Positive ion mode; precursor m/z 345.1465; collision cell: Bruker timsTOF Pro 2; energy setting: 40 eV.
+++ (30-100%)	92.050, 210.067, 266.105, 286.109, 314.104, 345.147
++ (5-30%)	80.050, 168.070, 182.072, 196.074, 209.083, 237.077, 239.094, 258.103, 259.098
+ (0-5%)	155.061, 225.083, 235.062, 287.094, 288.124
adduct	[M+H]+
precursor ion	C19H17N6O+
fragments	314.104 C18H12N5O+; 286.109 C17H12N5+; 266.105 C14H12N5O+; 239.094 C13H11N4O+; 237.077 C13H9N4O+; 209.083 C12H9N4+; 92.050 C6H6N+; 80.050 C5H6N+
formula	C19H16N6O
groups	amide, pyridine, pyrazole
smiles	CNC(=O)c1cc(-c2cccnc2)nc2c1cnn2Cc1cccnc1
